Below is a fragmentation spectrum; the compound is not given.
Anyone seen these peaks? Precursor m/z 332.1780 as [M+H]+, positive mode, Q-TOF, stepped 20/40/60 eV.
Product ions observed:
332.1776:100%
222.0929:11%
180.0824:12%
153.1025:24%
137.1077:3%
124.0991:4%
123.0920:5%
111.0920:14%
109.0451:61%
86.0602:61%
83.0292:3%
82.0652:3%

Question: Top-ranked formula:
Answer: C18H22FN3O2
Question: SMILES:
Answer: Cc1nn(C)c(C)c1C1COCCN1C(=O)Cc1ccc(F)cc1
